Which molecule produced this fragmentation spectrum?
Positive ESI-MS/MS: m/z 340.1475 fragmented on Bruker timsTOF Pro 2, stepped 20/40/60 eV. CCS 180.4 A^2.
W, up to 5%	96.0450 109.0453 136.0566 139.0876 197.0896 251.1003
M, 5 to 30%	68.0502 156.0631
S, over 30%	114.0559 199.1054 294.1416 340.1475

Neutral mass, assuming [M+H]+: 340.1475 - 1.0073 = 339.1402 Da.
Formula: C16H19F2N3O3, +2.3 ppm, RDBE 8 (one of 48 candidates at 10 ppm).
Observed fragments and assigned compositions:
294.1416 C15H18F2N3O+, loss of formic acid (or H2O + CO) (CH2O2)
199.1054 C10H13F2N2+, loss of C6H7NO3
156.0631 C8H8F2N+, loss of C8H12N2O3
114.0559 C5H8NO2+, loss of C11H12F2N2O
68.0502 C4H6N+, loss of C12H14F2N2O3
Verdict: (2S,5R)-5-[4-(2,5-difluorophenyl)piperazine-1-carbonyl]pyrrolidine-2-carboxylic acid, formula C16H19F2N3O3, SMILES Fc1ccc(F)cc1N1CCN(C(=O)C2CCC(C(=O)O)N2)CC1.
